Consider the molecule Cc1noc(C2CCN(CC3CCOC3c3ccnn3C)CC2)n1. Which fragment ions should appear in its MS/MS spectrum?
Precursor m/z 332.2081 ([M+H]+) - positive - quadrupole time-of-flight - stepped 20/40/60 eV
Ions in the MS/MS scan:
Short (up to 5%)	80.050 [C5H6N+] / 83.024 [C3H3N2O+]
Medium (5 to 30%)	69.045 [C3H5N2+] / 96.081 [C6H10N+] / 137.071 [C7H9N2O+] / 332.209 [C17H26N5O2+]
Tall (over 30%)	180.114 [C9H14N3O+]
Collision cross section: 178.2
